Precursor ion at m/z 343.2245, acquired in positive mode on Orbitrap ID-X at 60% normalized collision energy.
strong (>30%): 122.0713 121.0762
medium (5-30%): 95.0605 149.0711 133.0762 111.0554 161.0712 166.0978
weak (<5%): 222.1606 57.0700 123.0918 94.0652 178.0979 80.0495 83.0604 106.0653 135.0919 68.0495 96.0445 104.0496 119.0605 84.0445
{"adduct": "[M+H]+", "formula": "C18H26N6O", "smiles": "c1(C)cnc(NCC2CC(=O)N(C(C)(C)C)C2c2cnn(C)c2)nc1"}
